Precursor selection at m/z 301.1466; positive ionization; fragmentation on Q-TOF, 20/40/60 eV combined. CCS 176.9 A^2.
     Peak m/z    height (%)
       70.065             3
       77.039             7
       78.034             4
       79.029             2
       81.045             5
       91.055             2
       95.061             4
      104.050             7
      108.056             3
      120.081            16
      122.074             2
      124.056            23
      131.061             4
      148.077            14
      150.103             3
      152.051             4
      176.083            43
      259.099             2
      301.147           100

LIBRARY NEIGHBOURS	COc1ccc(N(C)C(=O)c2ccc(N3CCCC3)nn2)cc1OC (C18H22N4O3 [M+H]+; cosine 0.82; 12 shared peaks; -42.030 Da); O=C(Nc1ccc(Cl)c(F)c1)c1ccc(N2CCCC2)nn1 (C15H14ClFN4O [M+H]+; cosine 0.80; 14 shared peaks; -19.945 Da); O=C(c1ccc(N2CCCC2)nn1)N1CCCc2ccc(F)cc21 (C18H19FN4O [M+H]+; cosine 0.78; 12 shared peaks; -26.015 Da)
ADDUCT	[M+H]+
NEUTRAL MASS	300.1386
CANDIDATE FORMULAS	C16H17FN4O (+2.3 ppm), C8H24N6O2S2 (-3.0 ppm), C12H23ClF2N2O2 (-7.6 ppm); 33 CHNOPSFCl formulas within 10 ppm
FORMULA	C16H17FN4O
FRAGMENTS	176.083 C9H10N3O+; 124.056 C7H7FN+; 104.050 C7H6N+
DIAGNOSTIC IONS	77.039 = phenyl; 70.065 = pyrrolinium (proline/pyrrolidine immonium)
SMILES	Cc1cccc(F)c1NC(=O)c1ccc(N2CCCC2)nn1
